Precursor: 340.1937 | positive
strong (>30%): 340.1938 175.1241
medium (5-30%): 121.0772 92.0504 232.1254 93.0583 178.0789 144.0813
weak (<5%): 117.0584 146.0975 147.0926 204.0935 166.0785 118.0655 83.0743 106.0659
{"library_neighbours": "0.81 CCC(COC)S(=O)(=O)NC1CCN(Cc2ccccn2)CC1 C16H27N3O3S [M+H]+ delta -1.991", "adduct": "[M+H]+", "candidate_formulas": "C18H29NO3S (-1.2 ppm), C19H22FN5 (+1.5 ppm), C11H23F6N5 (+1.9 ppm), C11H29N7OS2 (-3.2 ppm); 30 CHNOPSFCl formulas within 10 ppm", "formula": "C19H22FN5", "smiles": "C1(Nc2nc3c(F)cccc3n2C)CCN(Cc2ccccn2)CC1", "instrument": "Bruker timsTOF Pro 2", "collision_energy": "stepped 20/40/60 eV", "ccs": "251.2"}
